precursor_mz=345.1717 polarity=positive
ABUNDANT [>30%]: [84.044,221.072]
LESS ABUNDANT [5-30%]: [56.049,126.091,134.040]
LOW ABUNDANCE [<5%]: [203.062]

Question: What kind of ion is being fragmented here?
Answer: [M+H]+
Question: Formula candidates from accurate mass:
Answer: C18H21FN4O2 (-1.3 ppm), C12H29ClN4O3S (-1.4 ppm), C11H18F2N10O (+3.2 ppm); 28 CHNOPSFCl formulas within 5 ppm
Question: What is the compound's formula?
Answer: C18H21FN4O2
Question: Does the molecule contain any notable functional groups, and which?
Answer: amide; lactam; benzene ring; pyrazole; aryl fluoride
Question: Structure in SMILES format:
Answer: CC(C)N1CC(NC(=O)c2cc(-c3ccc(F)cc3)n(C)n2)CC1=O
Question: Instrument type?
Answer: Orbitrap ID-X
Question: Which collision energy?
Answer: 60% (normalized)
